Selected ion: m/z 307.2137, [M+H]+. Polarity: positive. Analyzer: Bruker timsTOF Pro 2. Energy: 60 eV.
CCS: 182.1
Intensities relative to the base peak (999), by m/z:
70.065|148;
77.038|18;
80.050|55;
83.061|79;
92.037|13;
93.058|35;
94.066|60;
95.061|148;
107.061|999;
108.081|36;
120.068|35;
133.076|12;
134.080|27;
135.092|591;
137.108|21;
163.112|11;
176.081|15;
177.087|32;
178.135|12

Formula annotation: C16H26N4O2. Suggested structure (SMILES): CC1CN(C(=O)CN2CCC(c3cnn(C)c3)CC2)CCO1.
